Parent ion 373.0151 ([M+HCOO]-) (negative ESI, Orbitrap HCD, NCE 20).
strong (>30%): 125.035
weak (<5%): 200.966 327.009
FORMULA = C11H13BrN4O3
PRECURSOR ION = C12H14BrN4O5-
FRAGMENTS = 200.966 C6H6BrN2O-, 125.035 C5H5N2O2-
NAME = 1-{[(5-bromo-1-methyl-2-oxo-1,2-dihydropyridin-3-yl)carbamoyl]amino}cyclopropane-1-carboxamide
SMILES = Cn1cc(Br)cc(NC(=O)NC2(C(N)=O)CC2)c1=O
